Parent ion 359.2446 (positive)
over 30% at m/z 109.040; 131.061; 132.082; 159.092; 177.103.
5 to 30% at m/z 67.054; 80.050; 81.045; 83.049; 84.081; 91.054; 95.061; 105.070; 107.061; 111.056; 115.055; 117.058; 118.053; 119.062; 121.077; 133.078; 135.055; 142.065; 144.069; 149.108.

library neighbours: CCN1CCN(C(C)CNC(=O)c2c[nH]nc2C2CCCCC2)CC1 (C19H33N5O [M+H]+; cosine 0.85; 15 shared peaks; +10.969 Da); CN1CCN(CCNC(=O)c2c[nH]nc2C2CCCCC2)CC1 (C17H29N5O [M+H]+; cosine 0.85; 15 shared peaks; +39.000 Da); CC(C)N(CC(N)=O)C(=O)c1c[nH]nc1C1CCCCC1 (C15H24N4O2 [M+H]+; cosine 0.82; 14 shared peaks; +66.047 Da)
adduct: [M+H]+
candidate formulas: C20H30N4O2 (+1.2 ppm), C17H31FN4O3 (-1.9 ppm), C10H28F2N10O2 (+2.4 ppm), C12H31FN6O5 (+9.3 ppm), C17H31F5N2 (-9.5 ppm); 25 CHNOPSFCl formulas within 10 ppm
formula: C20H30N4O2
precursor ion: C20H31N4O2+
fragments: 177.103 C10H13N2O+; 159.092 C10H11N2+; 131.061 C8H7N2+
groups: amide; piperidine; pyrazole
smiles: CC1CC1C(=O)NC1CCN(C(=O)c2c[nH]nc2C2CCCCC2)CC1
instrument: Bruker timsTOF Pro 2
collision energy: 60 eV
ccs: 192.7
